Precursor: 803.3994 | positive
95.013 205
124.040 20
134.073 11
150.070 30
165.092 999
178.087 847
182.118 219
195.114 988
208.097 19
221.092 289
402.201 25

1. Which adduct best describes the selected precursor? [2M+H]+
2. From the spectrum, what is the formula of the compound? C21H27N3O5
3. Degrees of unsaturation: 10
4. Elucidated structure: COc1ccc(CCNC(=O)NC2CCN(C(=O)c3ccoc3)CC2)cc1OC
5. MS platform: Bruker timsTOF Pro 2
6. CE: 60 eV
7. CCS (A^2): 273.5
